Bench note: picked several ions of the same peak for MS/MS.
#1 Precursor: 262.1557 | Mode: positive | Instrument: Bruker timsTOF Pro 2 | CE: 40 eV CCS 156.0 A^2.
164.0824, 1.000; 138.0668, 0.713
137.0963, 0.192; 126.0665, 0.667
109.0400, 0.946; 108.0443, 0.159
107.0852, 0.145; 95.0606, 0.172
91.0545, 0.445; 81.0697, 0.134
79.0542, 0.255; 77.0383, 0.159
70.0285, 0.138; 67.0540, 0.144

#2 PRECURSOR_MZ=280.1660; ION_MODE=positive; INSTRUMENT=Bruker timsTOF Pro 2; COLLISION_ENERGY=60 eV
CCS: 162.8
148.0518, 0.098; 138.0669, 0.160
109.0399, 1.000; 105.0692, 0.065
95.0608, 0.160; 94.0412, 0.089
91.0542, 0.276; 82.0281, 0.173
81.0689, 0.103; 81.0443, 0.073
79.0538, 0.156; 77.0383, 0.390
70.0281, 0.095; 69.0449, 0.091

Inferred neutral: 279.1590 from 262.1557 as [M+H-H2O]+; 279.1587 from 280.1660 as [M+H]+
{"formula": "C14H21N3O3", "fragments": "from the [M+H]+ precursor, 138.0669 C6H8N3O+, 109.0399 C5H5N2O+, 91.0542 C7H7+, 79.0538 C6H7+, 77.0383 C6H5+", "smiles": "COc1ccnc(NCC2(C3(O)CCOCC3)CC2)n1"}
